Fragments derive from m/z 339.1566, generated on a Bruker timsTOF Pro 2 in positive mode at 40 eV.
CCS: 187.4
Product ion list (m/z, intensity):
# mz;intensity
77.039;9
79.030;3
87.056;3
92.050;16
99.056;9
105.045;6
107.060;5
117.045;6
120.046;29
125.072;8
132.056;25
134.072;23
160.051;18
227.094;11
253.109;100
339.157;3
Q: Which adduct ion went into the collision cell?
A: [M+H]+
Q: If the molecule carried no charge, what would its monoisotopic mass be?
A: 338.1491
Q: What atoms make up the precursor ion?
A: C17H19N6O2+
Q: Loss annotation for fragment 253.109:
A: C3H6N2O
Q: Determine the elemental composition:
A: C17H18N6O2
Q: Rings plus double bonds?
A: 12
Q: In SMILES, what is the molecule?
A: C1C(N2CCNC2=O)CN1c1ccc(C(=O)Nc2ccccc2)nn1
